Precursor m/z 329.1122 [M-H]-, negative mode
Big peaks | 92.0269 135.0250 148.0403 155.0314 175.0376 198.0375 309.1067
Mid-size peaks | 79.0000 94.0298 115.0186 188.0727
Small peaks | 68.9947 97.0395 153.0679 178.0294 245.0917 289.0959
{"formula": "C15H17F3N2O3", "neutral_losses": "FH (hydrogen fluoride) to 309.1067", "groups": "amide, lactam, benzene ring, trifluoromethyl", "name": "N-{[(2R)-6-oxopiperidin-2-yl]methyl}-3-(2,2,2-trifluoroethoxy)benzamide", "smiles": "O=C1CCCC(CNC(=O)c2cccc(OCC(F)(F)F)c2)N1", "instrument": "Bruker timsTOF Pro 2", "collision_energy": "40 eV", "ccs": "180.9"}
